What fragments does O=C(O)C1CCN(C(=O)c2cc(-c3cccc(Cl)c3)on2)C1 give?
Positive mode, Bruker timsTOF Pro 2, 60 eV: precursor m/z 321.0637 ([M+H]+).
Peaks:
110.9997 = 999; 123.0001 = 452; 138.9948 = 872; 150.0107 = 568
Collision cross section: 175.5
